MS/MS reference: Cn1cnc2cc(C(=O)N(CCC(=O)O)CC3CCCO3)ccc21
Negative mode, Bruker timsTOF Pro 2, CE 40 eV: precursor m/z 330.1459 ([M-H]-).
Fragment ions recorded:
strong (>30%): 174.068 [C9H8N3O-] 258.126 [C14H16N3O2-] 131.062 [C8H7N2-]
